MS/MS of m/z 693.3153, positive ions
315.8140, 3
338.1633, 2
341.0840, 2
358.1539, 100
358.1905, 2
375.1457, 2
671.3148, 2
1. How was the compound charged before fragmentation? [2M+Na]+
2. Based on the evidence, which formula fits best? C20H21N3O2
3. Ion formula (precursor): C40H42N6NaO4+
4. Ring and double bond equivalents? 12
5. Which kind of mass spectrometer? Bruker timsTOF Pro 2
6. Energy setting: stepped 20/40/60 eV
7. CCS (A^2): 246.5
